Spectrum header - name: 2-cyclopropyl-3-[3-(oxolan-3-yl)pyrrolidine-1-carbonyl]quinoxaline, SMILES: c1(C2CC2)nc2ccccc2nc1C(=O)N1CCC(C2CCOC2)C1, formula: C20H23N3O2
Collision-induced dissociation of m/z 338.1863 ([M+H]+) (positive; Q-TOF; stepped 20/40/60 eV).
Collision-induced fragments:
mz=169.077 | height=1.00 | ion=C11H9N2+
mz=338.187 | height=0.71 | ion=C20H24N3O2+
mz=168.069 | height=0.15 | ion=C11H8N2+
mz=115.055 | height=0.05
mz=171.089 | height=0.05
mz=142.066 | height=0.04
mz=129.045 | height=0.04 | ion=C8H5N2+
mz=102.034 | height=0.03 | ion=C7H4N+
mz=199.087 | height=0.03 | ion=C12H11N2O+
mz=197.072 | height=0.02 | ion=C12H9N2O+
Collision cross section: 178.2
